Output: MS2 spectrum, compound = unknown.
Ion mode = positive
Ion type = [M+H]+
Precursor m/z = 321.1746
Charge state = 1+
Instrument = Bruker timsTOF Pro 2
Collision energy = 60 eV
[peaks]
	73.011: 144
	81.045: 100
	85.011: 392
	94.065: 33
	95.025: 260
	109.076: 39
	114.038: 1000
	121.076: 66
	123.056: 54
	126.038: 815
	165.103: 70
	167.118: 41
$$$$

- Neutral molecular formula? C16H24N4OS
- Canonical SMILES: CCn1nccc1C1OCCC1CNCc1sc(C)nc1C
